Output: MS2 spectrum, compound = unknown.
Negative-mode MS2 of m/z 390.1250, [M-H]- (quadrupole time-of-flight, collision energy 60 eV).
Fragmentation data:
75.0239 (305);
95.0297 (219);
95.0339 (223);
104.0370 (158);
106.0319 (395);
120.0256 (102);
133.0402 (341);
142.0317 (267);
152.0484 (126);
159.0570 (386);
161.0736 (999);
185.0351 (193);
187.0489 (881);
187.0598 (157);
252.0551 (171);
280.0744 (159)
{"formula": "C22H18FN3O3", "smiles": "C1Cc2cc(NC(=O)c3cccnc3OCc3ccccc3F)ccc2NC1=O"}
